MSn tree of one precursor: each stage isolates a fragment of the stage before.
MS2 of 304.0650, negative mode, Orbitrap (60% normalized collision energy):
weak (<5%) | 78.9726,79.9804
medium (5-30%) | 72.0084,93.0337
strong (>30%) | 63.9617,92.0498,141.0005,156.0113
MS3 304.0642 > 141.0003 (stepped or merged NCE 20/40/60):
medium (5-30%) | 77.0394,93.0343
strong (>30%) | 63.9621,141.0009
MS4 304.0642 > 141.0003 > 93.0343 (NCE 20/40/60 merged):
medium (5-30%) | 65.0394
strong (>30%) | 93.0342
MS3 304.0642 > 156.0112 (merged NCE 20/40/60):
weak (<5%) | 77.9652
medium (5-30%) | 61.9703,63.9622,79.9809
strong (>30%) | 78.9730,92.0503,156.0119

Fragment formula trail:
C15H14NO4S- -(C9H8O2)-> C6H6NO2S-
- Ion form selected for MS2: [M-H]-
- Which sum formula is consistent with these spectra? C15H15NO4S
- Compound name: (S)-3-phenyl-2-(phenylsulfonamido)propanoic acid
- Annotated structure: O=C(O)C(Cc1ccccc1)NS(=O)(=O)c1ccccc1
